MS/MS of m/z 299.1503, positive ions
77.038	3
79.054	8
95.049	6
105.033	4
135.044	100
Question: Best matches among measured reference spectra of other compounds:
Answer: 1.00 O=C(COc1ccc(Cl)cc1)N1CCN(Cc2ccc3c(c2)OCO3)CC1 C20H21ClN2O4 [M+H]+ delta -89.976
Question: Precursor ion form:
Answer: [M+H]+
Question: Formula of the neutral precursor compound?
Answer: C16H18N4O2
Question: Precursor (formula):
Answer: C16H19N4O2+
Question: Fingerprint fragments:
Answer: 135.044 = methylenedioxybenzyl or methoxybenzoyl, 77.038 = phenyl
Question: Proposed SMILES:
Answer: n1cccnc1N1CCN(Cc2ccc3c(c2)OCO3)CC1
Question: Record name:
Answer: piribedil
Question: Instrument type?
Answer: Orbitrap ID-X
Question: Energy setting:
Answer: NCE 60
